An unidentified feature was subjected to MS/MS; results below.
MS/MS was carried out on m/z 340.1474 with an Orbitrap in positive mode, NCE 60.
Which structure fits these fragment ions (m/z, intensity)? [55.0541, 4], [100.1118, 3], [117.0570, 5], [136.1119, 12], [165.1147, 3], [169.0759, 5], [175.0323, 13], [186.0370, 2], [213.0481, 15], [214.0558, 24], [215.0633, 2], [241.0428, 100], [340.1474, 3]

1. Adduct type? [M+H]+
2. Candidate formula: C19H21N3OS
3. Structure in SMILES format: CC1CCN(C(=O)Cc2csc3nc(-c4ccccc4)cn23)CC1
